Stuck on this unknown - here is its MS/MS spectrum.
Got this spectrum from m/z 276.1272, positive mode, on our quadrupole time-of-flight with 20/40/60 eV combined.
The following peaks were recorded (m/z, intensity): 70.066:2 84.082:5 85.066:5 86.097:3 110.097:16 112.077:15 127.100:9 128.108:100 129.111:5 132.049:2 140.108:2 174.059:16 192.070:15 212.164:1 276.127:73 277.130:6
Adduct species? [M+H]+
Mass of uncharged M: 275.1191
What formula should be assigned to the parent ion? C12H22NO4S+
MS2 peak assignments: 192.070 C7H14NO3S+; 174.059 C7H12NO2S+; 128.108 C7H14NO+; 127.100 C7H13NO+; 112.077 C6H10NO+; 110.097 C7H12N+; 85.066 C5H9O+; 84.082 C5H10N+
Peak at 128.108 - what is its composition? C7H14NO+
Assign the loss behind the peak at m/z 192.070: C5H8O
Substructure-indicative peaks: 84.082 = tetrahydropyridinium (piperidine type)
Candidate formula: C12H21NO4S
Unsaturation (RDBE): 3
Substructure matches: amide, piperidine
Annotated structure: O=C(CS(=O)(=O)C1CCOCC1)N1CCCCC1
Which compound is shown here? 2-(oxane-4-sulfonyl)-1-(piperidin-1-yl)ethan-1-one
